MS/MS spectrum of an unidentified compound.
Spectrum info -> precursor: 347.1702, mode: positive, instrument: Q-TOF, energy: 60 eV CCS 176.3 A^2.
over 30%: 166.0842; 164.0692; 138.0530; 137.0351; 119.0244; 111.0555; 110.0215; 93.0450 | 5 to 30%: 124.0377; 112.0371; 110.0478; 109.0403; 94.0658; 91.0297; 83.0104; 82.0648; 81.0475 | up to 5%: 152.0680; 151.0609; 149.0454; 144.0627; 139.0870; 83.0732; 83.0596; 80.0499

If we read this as [M+H]+, the neutral should be 347.1702 - 1.0073 = 346.1629 Da.
Elemental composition C15H21F3N4O2 (+3.6 ppm, RDBE 6), picked from 53 formulas within 10 ppm.
Which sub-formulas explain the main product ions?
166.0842 C7H11F3N+, loss of C8H11N3O2
164.0692 C7H9F3N+, loss of C8H13N3O2
137.0351 C6H5N2O2+, loss of C9H17F3N2
111.0555 C5H7N2O+, loss of C10H15F3N2O
93.0450 C5H5N2+, loss of C10H17F3N2O2
For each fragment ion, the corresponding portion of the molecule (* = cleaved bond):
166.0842 *CC1CCN(CC(F)(F)F)C1
164.0692 *CC1CCN(CC(F)(F)F)C1
137.0351 *Oc1ncccc1NC(*)=O
111.0555 *Nc1cccnc1O*
Note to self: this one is CCOc1ncccc1NC(=O)NCC1CCN(CC(F)(F)F)C1, C15H21F3N4O2.
